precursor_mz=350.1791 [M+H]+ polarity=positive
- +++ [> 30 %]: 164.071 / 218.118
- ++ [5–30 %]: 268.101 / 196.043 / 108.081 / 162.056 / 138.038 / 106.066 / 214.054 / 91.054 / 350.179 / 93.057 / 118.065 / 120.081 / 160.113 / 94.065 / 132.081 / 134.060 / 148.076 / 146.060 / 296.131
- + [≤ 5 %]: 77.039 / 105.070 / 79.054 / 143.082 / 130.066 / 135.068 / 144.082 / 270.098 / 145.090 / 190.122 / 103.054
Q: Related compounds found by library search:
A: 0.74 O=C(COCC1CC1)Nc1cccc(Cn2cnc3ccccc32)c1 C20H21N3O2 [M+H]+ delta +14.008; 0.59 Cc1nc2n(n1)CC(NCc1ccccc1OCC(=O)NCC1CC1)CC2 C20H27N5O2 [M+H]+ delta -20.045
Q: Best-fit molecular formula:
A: C19H27NO3S
Q: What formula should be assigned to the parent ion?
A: C19H28NO3S+
Q: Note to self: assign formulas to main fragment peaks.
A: 268.101 C13H18NO3S+; 218.118 C13H16NO2+; 164.071 C9H10NO2+
Q: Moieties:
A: amide, benzene ring
Q: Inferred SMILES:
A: N(C(=O)COCC1CC1)c1cccc(CS(=O)C2CCCCC2)c1
Q: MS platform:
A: Bruker timsTOF Pro 2
Q: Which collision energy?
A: stepped 20/40/60 eV
Q: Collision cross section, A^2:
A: 187.7
